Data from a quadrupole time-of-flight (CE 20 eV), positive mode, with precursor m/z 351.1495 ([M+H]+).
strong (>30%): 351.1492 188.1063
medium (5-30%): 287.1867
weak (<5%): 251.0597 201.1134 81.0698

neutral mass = 350.1413
candidate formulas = C16H22N4O3S (+2.7 ppm), C11H22F4N4O2S (+6.5 ppm), C11H26ClF2N4O2P (-7.9 ppm); 70 CHNOPSFCl formulas within 10 ppm
formula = C16H22N4O3S
rdbe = 8
name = N-[2-(3-ethyl-1H-1,2,4-triazol-5-yl)phenyl]-1-(oxan-2-yl)methanesulfonamide
smiles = CCc1n[nH]c(-c2ccccc2NS(=O)(=O)CC2CCCCO2)n1
